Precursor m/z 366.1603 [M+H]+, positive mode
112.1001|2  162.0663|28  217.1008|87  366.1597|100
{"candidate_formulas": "C16H23N5O3S (+2.4 ppm), C12H22F2N7O2P (-2.9 ppm), C15H26Cl2FN5 (-5.2 ppm); 69 CHNOPSFCl formulas within 10 ppm", "formula": "C16H23N5O3S", "smiles": "S(=O)(=O)(C1CC1)N1CCCN(Cc2cc(-c3cnn(C)c3)no2)CC1", "instrument": "Bruker timsTOF Pro 2", "collision_energy": "20 eV", "ccs": "189.3"}
